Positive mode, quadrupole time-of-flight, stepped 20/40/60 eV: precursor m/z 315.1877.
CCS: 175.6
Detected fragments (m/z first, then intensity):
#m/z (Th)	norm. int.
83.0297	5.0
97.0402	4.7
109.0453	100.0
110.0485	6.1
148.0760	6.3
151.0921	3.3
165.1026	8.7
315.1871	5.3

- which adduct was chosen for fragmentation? [M+H]+
- Give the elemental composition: C19H23FN2O
- Functional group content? amide; nitrile; benzene ring; aryl fluoride
- Predicted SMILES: CCC(Cc1ccc(F)cc1)NC(=O)C1(C#N)CC12CCCC2
